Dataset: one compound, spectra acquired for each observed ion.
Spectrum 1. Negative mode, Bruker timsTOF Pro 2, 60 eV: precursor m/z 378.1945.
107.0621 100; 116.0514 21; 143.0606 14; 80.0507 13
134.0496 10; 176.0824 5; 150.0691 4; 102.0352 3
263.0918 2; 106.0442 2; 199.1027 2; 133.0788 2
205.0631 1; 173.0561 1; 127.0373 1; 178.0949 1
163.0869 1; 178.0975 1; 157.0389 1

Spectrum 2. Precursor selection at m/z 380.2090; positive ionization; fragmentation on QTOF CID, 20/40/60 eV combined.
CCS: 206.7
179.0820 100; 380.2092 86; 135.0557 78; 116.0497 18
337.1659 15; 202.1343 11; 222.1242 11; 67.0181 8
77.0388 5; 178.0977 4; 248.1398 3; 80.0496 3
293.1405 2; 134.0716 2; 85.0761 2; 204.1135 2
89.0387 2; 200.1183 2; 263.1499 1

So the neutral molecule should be 379.2018 from 378.1945 as [M-H]-; 379.2017 from 380.2090 as [M+H]+.
{"formula": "C21H25N5O2", "fragments": "from the [M+H]+ precursor, 337.1659 C19H21N4O2+, 202.1343 C12H16N3+, 179.0820 C9H11N2O2+, 135.0557 C7H7N2O+, 116.0497 C8H6N+", "smiles": "c12[nH]nc(C(=O)N3CCN(Cc4ccc(C#N)cc4)CC3)c1CC(C)OC2C"}
